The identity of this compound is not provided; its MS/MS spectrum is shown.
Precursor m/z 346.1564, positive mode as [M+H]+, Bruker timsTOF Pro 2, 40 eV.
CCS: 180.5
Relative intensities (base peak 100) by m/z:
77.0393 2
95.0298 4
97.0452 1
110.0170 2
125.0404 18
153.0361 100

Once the [M+H]+ adduct is accounted for, M = 346.1564 - 1.0073 = 345.1491 Da.
Within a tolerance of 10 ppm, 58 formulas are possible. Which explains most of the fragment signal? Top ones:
C18H20FN3O3 +0.7 ppm, 100%
C16H22F3N3S +1.4 ppm, 100%
C15H21F2N3O4 -2.6 ppm, 100%
C11H17F2N9O2 +5.2 ppm, 100%
Explained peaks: C18H20FN3O3 ties C16H22F3N3S. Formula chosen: C18H20FN3O3 (+0.7 ppm, RDBE 10).
Which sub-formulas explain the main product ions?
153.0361 C8H6FO2+, loss of C10H15N3O
125.0404 C7H6FO+, loss of C11H15N3O2
95.0298 C6H4F+, loss of C12H17N3O3
Bond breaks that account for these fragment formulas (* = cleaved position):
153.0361 *C(=O)c1ccc(F)c(OC)c1
125.0404 *c1ccc(F)c(OC)c1
95.0298 *c1ccc(F)c(*)c1
Conclusion: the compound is COc1cc(C(=O)N2CC3CCCC3(c3nnc(C)o3)C2)ccc1F, formula C18H20FN3O3.
